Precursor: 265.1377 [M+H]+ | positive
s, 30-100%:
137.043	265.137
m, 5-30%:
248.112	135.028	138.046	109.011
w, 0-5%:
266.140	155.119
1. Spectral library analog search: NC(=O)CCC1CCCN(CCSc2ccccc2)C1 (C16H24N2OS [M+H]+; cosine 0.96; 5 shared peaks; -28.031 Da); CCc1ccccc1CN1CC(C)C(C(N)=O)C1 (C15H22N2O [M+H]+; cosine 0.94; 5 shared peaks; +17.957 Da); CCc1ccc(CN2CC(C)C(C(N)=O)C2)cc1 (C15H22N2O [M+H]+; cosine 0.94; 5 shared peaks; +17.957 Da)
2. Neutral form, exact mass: 264.1296
3. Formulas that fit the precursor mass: C14H20N2OS (+3.0 ppm), C10H20N2O6 (-6.5 ppm), C6H16F4N6O (-6.6 ppm), C7H17FN8S (+8.8 ppm); 17 CHNOPSFCl formulas within 10 ppm
4. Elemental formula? C14H20N2OS
5. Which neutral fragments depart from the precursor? H3N (ammonia) to 248.112
6. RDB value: 6
7. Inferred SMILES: NC(=O)C1CCN(CCSc2ccccc2)CC1
8. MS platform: Bruker timsTOF Pro 2
9. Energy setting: 20 eV
10. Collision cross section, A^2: 159.7
